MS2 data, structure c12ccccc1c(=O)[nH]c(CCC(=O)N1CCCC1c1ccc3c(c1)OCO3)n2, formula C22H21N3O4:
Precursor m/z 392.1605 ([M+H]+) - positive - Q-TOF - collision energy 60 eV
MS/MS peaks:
(92.051 3) C6H6N+
(115.055 4) C9H7+
(117.071 11) C9H9+
(120.045 4) C7H6NO+
(130.066 7) C9H8N+
(132.045 8) C8H6NO+
(145.065 2) C10H9O+
(155.062 7) C10H7N2+
(173.071 100) C10H9N2O+
(201.067 20) C11H9N2O2+
